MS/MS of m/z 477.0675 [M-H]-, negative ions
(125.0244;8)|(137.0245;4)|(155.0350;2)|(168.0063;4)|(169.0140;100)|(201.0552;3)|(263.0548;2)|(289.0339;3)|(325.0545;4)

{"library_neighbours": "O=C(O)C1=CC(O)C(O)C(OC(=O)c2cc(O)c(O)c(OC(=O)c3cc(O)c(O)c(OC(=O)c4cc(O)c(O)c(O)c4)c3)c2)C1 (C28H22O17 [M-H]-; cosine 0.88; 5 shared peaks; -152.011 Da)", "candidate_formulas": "C21H18O13 (+0.1 ppm), C10H17ClF6N8O3S (+2.2 ppm), C15H20ClN6O8P (-4.4 ppm); 249 CHNOPSFCl formulas within 5 ppm", "formula": "C21H18O13", "fragments": "169.0140 C7H5O5-; 168.0063 C7H4O5-; 125.0244 C6H5O3-", "class": "Benzenoids > Benzene and substituted derivatives > Benzoic acids and derivatives", "np_class": "Shikimates and Phenylpropanoids > Phenolic acids (C6-C1) > Gallotannins", "smiles": "O=C(O)C1=CC(O)C(OC(=O)c2cc(O)c(O)c(O)c2)C(OC(=O)c2cc(O)c(O)c(O)c2)C1", "name": "3,4-Di-o-galloylshikimicacid", "reported_from": "Castanopsis sieboldii, Castanopsis cuspidata", "instrument": "Orbitrap ID-X", "collision_energy": "NCE 30"}
